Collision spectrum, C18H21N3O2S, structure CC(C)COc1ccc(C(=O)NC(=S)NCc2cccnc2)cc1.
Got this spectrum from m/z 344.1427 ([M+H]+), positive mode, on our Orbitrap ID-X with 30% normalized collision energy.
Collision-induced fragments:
m/z 93.057: 5
m/z 109.076: 9
m/z 121.028: 4
m/z 151.032: 100
m/z 177.091: 11
m/z 194.118: 11
m/z 344.144: 3
